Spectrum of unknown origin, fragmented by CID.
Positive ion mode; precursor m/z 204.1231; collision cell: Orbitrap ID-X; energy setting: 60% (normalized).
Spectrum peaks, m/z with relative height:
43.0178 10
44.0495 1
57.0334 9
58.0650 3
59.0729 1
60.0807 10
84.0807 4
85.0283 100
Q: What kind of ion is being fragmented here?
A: [M]+
Q: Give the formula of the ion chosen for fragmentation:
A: C9H18NO4+
Q: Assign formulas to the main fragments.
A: 85.0283 C4H5O2+, 84.0807 C5H10N+, 60.0807 C3H10N+, 57.0334 C3H5O+, 43.0178 C2H3O+
Q: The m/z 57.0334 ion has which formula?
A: C3H5O+
Q: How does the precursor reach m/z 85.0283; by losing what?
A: C5H13NO2
Q: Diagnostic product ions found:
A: 85.0283 = acylcarnitine marker; 60.0807 = protonated trimethylamine; 58.0650 = dimethyliminium
Q: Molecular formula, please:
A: C9H18NO4+
Q: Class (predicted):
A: Lipids and lipid-like molecules > Fatty Acyls > Fatty acid esters
Q: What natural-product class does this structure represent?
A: Fatty acids > Fatty esters
Q: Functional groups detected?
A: carboxylic acid; ester; quaternary ammonium
Q: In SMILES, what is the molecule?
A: C(C(=O)O)C(C[N+](C)(C)C)OC(C)=O
Q: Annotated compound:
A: Acetyl-L-carnitine
